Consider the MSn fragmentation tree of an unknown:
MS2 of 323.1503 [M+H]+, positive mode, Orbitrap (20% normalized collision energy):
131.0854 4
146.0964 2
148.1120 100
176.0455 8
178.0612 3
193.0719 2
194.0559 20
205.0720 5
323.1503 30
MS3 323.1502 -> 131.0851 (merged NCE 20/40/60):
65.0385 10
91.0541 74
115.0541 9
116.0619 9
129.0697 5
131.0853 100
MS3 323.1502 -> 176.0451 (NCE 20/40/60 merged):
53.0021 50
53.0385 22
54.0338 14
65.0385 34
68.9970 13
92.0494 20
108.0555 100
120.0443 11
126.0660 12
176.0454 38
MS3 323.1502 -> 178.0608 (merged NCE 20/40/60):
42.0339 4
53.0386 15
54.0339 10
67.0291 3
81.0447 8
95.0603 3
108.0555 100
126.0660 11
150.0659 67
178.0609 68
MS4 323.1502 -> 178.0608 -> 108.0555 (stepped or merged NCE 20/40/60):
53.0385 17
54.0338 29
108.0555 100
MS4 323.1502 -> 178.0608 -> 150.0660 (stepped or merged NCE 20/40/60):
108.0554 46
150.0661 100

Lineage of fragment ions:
C18H19N4O2+ -(C8H8N4O2)-> C10H11+
C18H19N4O2+ -(C10H13N)-> C8H6N3O2+
C18H19N4O2+ -(C10H11N)-> C8H8N3O2+ -(C3H2O2)-> C5H6N3+
C18H19N4O2+ -(C10H11N)-> C8H8N3O2+ -(CO)-> C7H8N3O+
Q: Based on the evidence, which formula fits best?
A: C18H18N4O2
Q: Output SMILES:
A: Cc1cc2[nH]c(=O)c(C(=O)N3CCC(c4ccccc4)C3)cn2n1
